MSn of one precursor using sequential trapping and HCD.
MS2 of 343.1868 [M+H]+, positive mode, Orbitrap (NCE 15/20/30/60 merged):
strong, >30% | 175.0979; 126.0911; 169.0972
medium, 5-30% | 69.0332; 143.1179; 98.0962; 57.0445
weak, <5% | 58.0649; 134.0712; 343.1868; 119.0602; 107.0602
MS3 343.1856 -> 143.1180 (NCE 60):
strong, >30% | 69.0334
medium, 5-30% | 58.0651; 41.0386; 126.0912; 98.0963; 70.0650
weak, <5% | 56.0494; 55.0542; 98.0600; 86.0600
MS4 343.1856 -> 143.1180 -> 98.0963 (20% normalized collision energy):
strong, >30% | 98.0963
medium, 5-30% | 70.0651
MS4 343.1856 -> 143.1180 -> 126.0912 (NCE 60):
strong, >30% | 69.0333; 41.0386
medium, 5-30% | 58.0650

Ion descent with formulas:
C17H23N6O2+ -(C10H8N4O)-> C7H15N2O+ -(CH3NO)-> C6H12N+
C17H23N6O2+ -(C10H8N4O)-> C7H15N2O+ -(H3N)-> C7H12NO+
1. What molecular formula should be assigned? C17H22N6O2
2. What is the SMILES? Cc1nc(-c2cccc(NC(=O)NC(C)CN3CCCC3=O)c2)n[nH]1
